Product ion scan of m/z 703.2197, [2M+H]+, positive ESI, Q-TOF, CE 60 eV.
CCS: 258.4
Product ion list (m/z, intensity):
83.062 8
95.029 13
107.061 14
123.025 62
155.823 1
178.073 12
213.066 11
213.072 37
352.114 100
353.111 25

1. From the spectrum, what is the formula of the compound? C16H18FN3O3S
2. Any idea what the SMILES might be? Cn1cc(C2CS(=O)(=O)CCCN2C(=O)c2cccc(F)c2)cn1
